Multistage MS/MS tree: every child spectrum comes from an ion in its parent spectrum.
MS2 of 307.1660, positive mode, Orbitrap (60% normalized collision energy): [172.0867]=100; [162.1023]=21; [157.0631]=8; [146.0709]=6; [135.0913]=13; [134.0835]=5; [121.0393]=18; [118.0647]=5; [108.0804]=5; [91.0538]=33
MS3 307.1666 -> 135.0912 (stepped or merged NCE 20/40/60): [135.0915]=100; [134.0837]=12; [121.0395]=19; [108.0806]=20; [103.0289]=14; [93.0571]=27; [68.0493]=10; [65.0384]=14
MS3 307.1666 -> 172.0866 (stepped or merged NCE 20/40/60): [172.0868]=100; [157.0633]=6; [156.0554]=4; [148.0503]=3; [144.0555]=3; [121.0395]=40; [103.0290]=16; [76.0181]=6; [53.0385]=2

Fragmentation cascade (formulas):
C17H19N6+ -(C9H8N4)-> C8H11N2+
C17H19N6+ -(C7H9N3)-> C10H10N3+
Adduct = [M+H]+
Formula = C17H18N6
Smiles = N#Cc1ccnc(N2CCN(c3cc(C4CC4)ncn3)CC2)c1
